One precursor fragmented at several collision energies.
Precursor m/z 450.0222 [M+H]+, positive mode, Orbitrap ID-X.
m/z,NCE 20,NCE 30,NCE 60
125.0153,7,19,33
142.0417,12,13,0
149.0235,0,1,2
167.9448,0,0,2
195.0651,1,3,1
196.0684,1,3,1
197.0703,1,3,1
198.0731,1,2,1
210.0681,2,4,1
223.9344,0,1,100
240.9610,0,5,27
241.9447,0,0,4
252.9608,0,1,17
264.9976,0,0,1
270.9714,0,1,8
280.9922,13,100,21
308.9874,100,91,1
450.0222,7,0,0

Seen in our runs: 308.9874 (C12H10BrN2O3+) tops the low-energy scan, 223.9344 (C8H3BrNO2+) tops the high-energy scan.
Which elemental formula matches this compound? C19H17BrClN3O3. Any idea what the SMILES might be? c1cc(Br)cc2c(=O)n(CCCC(=O)NCc3cccc(Cl)c3)c(=O)[nH]c12.
